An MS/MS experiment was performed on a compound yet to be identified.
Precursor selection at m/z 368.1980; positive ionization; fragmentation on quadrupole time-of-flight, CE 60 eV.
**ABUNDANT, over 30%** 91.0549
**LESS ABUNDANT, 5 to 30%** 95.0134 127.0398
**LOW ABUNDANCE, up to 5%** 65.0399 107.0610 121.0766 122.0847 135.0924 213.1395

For [M+H]+ the neutral molecule weighs 368.1980 - 1.0073 = 367.1907.
Considering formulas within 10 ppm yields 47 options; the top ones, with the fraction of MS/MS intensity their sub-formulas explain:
C18H26FN3O4 0.0 ppm, 100%
C14H25N9OS +1.2 ppm, 100%
C19H30NO4P -1.4 ppm, 100%
C21H25N3O3 +3.1 ppm, 100%
Tie-break: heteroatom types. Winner C21H25N3O3 (+3.1 ppm, RDBE 11); runner-up C18H26FN3O4 needs more element kinds.
Fragment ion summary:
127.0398 C6H7O3+, loss of C15H19N3
95.0134 C5H3O2+, loss of C16H23N3O
91.0549 C7H7+, loss of C14H19N3O3; benzyl/tropylium
Compound: methyl 1-[2-(1-benzyl-1H-imidazol-2-yl)-3,3-dimethylazetidine-1-carbonyl]cyclopropane-1-carboxylate. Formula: C21H25N3O3. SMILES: COC(=O)C1(C(=O)N2CC(C)(C)C2c2nccn2Cc2ccccc2)CC1.
